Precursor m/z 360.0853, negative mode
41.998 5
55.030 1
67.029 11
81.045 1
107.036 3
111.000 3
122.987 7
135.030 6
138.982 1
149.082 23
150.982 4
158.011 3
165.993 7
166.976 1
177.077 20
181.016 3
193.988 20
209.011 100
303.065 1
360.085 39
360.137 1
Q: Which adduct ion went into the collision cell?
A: [M-H]-
Q: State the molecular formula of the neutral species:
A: C16H16ClN5O3
Q: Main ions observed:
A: 177.077 C8H9N4O-; 149.082 C7H9N4-; 135.030 C5H3N4O-; 122.987 C6H2ClN-; 67.029 C3H3N2-
Q: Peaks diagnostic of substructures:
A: 41.998 = cyanate
Q: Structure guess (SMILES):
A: COc1ccc(Cl)cc1C(=O)Nc1nnc(-c2ccnn2C(C)C)o1
Q: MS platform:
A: Orbitrap ID-X
Q: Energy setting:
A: stepped or merged NCE 20/30/60
